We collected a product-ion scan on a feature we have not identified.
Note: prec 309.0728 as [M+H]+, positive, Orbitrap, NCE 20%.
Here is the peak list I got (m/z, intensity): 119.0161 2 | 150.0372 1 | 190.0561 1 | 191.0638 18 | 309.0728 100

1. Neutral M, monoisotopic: 308.0653
2. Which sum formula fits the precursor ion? C14H17N2O2S2+
3. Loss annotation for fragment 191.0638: C4H6O2S
4. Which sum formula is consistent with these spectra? C14H16N2O2S2
5. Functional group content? sulfone, benzene ring, thiazole
6. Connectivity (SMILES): CN(c1nc(-c2ccccc2)cs1)C1CCS(=O)(=O)C1
